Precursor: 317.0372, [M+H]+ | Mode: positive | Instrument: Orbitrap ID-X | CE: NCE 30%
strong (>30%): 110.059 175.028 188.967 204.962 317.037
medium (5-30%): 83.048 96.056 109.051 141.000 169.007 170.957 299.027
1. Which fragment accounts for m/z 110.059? C4H6N4+
2. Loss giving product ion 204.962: C4H8N4
3. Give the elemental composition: C10H12N4O4S2
4. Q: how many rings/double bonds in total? 7
5. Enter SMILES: s1c(S(=O)(=O)NCCc2ncn[nH]2)cc(C)c1C(=O)O
